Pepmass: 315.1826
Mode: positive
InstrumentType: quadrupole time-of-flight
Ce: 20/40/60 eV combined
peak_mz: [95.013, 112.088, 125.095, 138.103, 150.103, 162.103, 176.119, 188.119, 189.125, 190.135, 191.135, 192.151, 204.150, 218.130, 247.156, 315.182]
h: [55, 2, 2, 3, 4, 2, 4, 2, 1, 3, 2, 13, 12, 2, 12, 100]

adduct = [M+H]+
formula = C17H22N4O2
smiles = CC(C)c1n[nH]c(C2CN(C(=O)c3ccco3)CC2C2CC2)n1
